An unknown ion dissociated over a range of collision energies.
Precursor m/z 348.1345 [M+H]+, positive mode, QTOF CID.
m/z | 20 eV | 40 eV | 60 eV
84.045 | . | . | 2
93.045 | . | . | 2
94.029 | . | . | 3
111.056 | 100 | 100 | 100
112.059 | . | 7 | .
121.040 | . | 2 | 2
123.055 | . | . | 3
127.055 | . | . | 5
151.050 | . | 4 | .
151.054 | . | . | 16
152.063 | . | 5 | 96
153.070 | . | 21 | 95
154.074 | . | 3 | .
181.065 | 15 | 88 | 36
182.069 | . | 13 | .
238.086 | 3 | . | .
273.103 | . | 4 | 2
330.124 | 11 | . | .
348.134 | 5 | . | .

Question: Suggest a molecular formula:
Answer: C20H17N3O3
Question: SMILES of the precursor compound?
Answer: O=C(CNC(=O)c1ccc(-c2ccccc2)cc1)Nc1cnccc1O
Question: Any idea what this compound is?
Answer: 2-({[1,1'-biphenyl]-4-yl}formamido)-N-(4-hydroxypyridin-3-yl)acetamide
